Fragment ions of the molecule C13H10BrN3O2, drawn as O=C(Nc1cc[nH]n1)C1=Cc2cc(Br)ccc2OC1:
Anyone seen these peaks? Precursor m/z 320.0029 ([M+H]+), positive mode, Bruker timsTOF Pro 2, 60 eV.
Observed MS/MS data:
208.960 | 44 C9H6BrO+;
194.963 | 14;
192.965 | 11 C9H6Br+;
170.048 | 10;
130.042 | 97 C7H4N3+;
114.047 | 95 C9H6+;
113.039 | 13 C9H5+;
110.035 | 30 C4H4N3O+;
102.047 | 100 C8H6+;
88.031 | 11 C7H4+;
82.040 | 17 C3H4N3+
